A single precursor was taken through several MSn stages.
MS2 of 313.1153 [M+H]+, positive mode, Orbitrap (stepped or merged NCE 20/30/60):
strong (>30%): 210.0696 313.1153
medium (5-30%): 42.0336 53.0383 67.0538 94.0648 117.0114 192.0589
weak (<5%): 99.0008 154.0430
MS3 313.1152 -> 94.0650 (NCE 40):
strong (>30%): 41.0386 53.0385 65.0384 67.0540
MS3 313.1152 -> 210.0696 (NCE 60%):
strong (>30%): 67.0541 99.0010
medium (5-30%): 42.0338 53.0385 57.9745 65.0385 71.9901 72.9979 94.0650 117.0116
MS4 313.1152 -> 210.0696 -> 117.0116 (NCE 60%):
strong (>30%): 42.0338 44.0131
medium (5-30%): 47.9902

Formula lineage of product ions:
C13H21N4OS2+ -(C7H13N3OS2)-> C6H8N+
C13H21N4OS2+ -(C4H9NS)-> C9H12N3OS+
{"formula": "C13H20N4OS2", "smiles": "Cc1nnc(N2CCCC(C(=O)N3CCSCC3)C2)s1", "name": "4-[1-(5-methyl-1,3,4-thiadiazol-2-yl)piperidine-3-carbonyl]thiomorpholine"}
